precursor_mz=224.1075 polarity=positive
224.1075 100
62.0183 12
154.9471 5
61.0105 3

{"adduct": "[M+H-H2O]+", "formula": "C15H15NO2", "instrument": "Orbitrap ID-X", "collision_energy": "NCE 20%"}
